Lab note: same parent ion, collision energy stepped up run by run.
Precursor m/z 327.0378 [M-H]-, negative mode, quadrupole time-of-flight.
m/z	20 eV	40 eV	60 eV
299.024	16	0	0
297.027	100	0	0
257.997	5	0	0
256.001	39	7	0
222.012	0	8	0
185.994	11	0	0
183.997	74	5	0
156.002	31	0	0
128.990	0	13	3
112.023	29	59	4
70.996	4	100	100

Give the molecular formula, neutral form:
C14H14ClFN2O2S
Predicted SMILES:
Cc1nc(C)c(C(=O)NC(CO)c2ccc(Cl)c(F)c2)s1
